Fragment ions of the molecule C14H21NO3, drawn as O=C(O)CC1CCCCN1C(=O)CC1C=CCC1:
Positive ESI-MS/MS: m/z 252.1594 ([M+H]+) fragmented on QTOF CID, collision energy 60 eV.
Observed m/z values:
x=84.0812 y=100 "C5H10N+"; x=67.0545 y=14 "C5H7+"; x=81.0705 y=13 "C6H9+"; x=79.0544 y=10 "C6H7+"; x=128.0718 y=5 "C6H10NO2+"; x=65.0394 y=4 "C5H5+"; x=126.0905 y=2 "C7H12NO+"
CCS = 154.4
